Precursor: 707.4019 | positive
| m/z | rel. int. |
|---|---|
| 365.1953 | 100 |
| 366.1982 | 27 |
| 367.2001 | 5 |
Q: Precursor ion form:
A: [2M+Na]+
Q: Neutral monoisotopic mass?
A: 342.2056
Q: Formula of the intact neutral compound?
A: C19H26N4O2
Q: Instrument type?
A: Bruker timsTOF Pro 2
Q: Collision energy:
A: stepped 20/40/60 eV
Q: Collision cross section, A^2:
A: 261.2
